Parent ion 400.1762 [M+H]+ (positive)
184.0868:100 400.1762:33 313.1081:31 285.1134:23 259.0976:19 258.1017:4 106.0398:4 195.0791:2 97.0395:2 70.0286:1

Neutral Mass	399.1695
Formula	C23H21N5O2
Smiles	c1ccccc1-c1nc2cnccn2c1Nc1cccc(C(=O)N2CCOCC2)c1
Name	N-[3-(MORPHOLINE-4-CARBONYL)PHENYL]-2-PHENYLIMIDAZO[1,2-A]PYRAZIN-3-AMINE
Instrument	Orbitrap ID-X
Collision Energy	NCE 45
